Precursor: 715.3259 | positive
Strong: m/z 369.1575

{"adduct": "[2M+Na]+", "formula": "C22H22N2O2", "instrument": "Bruker timsTOF Pro 2", "collision_energy": "40 eV", "ccs": "270.1"}
